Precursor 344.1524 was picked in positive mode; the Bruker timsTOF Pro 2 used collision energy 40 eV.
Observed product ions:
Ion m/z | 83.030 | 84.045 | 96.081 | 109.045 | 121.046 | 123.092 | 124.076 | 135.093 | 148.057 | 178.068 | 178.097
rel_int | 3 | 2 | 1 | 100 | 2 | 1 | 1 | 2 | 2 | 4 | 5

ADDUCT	[M+H]+
FORMULA	C17H18FN5O2
SMILES	C(c1cccc(F)c1)n1cc(C(=O)N2CCCC3C(=O)NCC32)nn1
